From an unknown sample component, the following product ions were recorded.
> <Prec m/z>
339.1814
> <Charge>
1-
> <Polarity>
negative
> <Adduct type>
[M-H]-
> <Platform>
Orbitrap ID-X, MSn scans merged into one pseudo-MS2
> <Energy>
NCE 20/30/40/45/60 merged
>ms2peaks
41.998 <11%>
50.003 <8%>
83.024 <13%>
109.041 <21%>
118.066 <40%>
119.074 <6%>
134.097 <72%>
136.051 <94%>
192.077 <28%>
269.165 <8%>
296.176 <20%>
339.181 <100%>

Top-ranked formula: C19H24N4O2. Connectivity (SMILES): C1CCN(c2cn[nH]c(=O)c2)CC1C(=O)Nc1cccc(C(C)C)c1. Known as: 1-(6-OXO-1,6-DIHYDROPYRIDAZIN-4-YL)-N-[3-(PROPAN-2-YL)PHENYL]PIPERIDINE-3-CARBOXAMIDE.
